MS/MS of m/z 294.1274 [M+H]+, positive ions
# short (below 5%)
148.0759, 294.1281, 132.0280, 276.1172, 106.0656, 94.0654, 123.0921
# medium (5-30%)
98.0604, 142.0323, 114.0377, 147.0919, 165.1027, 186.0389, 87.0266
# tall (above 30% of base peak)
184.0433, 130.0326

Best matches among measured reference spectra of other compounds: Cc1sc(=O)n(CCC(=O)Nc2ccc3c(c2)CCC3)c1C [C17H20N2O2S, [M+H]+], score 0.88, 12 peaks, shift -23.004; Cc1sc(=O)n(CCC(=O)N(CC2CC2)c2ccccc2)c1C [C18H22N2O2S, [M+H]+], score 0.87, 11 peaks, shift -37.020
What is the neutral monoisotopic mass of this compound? 293.1198
Which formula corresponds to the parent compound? C14H19N3O2S
Top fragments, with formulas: 184.0433 C8H10NO2S+; 142.0323 C6H8NOS+; 130.0326 C5H8NOS+; 114.0377 C5H8NS+; 98.0604 C5H8NO+
Name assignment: 3-(4,5-dimethyl-2-oxo-2,3-dihydro-1,3-thiazol-3-yl)-N-[2-(1H-pyrrol-1-yl)ethyl]propanamide
What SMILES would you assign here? Cc1sc(=O)n(CCC(=O)NCCn2cccc2)c1C
MS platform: Bruker timsTOF Pro 2
Energy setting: stepped 20/40/60 eV
Collision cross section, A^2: 163.9
